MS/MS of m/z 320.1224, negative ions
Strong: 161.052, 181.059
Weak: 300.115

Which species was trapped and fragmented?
[M-H]-
Monoisotopic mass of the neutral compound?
321.1289
Formula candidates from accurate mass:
C19H19N3S (-0.9 ppm), C16H17F2N3O2 (+2.5 ppm), C11H20FN5O3S (+8.1 ppm), C9H22F3N5S2 (+8.7 ppm); 41 CHNOPSFCl formulas within 10 ppm
Molecular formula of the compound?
C16H17F2N3O2
Assign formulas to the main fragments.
300.115 C16H15FN3O2-, 181.059 C9H7F2N2-, 161.052 C9H6FN2-
Structure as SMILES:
O=C(CC1CCCC(=O)N1)Nc1ccc2ccn(C(F)F)c2c1
Instrument:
Bruker timsTOF Pro 2
Energy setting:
40 eV
Collision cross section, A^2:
178.2
